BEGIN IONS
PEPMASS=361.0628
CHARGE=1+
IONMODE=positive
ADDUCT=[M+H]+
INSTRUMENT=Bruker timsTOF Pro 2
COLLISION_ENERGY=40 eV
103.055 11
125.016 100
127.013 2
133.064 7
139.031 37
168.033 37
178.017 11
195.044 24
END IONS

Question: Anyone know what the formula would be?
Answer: C17H14Cl2N4O
Question: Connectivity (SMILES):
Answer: O=C(CCc1ccc(Cl)cc1)Nc1cc(Cl)ccc1-n1cncn1
Question: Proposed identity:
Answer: N-[5-chloro-2-(1H-1,2,4-triazol-1-yl)phenyl]-3-(4-chlorophenyl)propanamide
